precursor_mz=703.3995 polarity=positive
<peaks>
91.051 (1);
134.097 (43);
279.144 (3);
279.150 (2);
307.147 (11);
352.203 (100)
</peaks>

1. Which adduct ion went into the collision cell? [2M+H]+
2. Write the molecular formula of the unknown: C21H25N3O2
3. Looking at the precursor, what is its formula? C42H51N6O4+
4. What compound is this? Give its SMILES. CN(C)C(C(=O)NC1CCN(Cc2ccccc2)C1=O)c1ccccc1
5. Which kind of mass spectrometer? Bruker timsTOF Pro 2
6. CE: 20/40/60 eV combined
7. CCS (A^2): 259.7
